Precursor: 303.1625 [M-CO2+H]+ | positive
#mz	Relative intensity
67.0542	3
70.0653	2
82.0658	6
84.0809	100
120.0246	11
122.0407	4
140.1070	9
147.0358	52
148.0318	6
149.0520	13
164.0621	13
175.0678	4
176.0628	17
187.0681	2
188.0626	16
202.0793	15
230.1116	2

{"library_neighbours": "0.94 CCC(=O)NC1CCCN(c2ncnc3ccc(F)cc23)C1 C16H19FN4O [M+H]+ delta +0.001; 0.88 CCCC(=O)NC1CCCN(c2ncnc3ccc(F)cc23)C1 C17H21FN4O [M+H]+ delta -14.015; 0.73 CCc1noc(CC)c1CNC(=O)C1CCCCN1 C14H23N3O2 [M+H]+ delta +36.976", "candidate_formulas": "C19H23ClN2O2 (+0.7 ppm), C17H22N4O2S (-3.7 ppm), C10H22N10S2 (-5.7 ppm); 70 CHNOPSFCl formulas within 10 ppm", "formula": "C17H22N4O2S", "fragments": "140.1070 C6H12N4+, 84.0809 C5H10N+, 82.0658 C5H8N+", "smiles": "c1conc1CN1CCN(C(=O)NCc2ccc(SC)cc2)CC1", "instrument": "Bruker timsTOF Pro 2", "collision_energy": "60 eV", "ccs": "167.4"}
